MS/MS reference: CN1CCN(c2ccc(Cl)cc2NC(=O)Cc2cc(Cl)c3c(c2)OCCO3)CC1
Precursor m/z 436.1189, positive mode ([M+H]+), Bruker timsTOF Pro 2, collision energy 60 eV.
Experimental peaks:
intense [30-100%]	183.0213 [C9H8ClO2+]
moderate [5-30%]	91.0544 [C7H7+]	155.0262 [C8H8ClO+]	157.0056 [C7H6ClO2+]	165.0107 [C9H6ClO+]	234.0798 [C12H13ClN3+]
faint [0-5%]	111.0000 [C6H4Cl+]	127.0312 [C7H8Cl+]	141.0214 [C6H6ClN2+]	169.0531 [C8H10ClN2+]	192.0452
CCS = 202.1
